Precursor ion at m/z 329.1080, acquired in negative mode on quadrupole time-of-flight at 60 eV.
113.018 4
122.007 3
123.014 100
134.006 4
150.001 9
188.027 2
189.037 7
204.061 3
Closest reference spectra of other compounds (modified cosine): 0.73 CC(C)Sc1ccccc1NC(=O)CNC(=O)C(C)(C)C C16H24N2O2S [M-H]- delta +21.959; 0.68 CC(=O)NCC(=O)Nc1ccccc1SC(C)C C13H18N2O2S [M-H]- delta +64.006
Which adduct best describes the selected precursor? [M-H]-
Formula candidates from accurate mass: C16H18N4O2S (+0.7 ppm), C11H19ClN8S (+3.3 ppm), C13H24F2O3S2 (+5.4 ppm), C10H23ClN4O4S (+7.3 ppm), C11H24FN2O4PS (-7.8 ppm); 64 CHNOPSFCl formulas within 10 ppm
Q: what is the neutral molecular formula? C16H18N4O2S
Write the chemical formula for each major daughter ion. 150.001 C7H4NOS-, 134.006 C7H4NS-, 123.014 C6H5NS-, 113.018 C4H5N2S-
Which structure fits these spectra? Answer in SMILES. Cn1ccnc1Sc1ccc(NC(=O)CNC(=O)C2CC2)cc1
